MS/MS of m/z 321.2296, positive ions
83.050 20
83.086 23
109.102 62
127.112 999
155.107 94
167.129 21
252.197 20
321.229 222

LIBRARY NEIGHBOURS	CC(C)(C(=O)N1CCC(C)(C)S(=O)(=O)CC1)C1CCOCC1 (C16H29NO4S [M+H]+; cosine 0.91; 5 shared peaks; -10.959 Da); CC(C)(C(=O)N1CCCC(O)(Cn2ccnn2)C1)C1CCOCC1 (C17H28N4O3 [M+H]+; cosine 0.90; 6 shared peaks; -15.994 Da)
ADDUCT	[M+H]+
CANDIDATE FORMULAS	C16H33ClN2O2 (-2.3 ppm), C17H28N4O2 (+3.4 ppm), C14H32N4O2S (-7.1 ppm), C10H25FN10O (+8.2 ppm), C22H28N2 (-9.1 ppm); 12 CHNOPSFCl formulas within 10 ppm
FORMULA	C17H28N4O2
PRECURSOR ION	C17H29N4O2+
FRAGMENTS	155.107 C9H15O2+; 127.112 C8H15O+; 109.102 C8H13+
SMILES	C(C1CCCN(C(=O)C(C)(C)C2CCOCC2)C1)n1cncn1
INSTRUMENT	Bruker timsTOF Pro 2
COLLISION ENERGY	20 eV
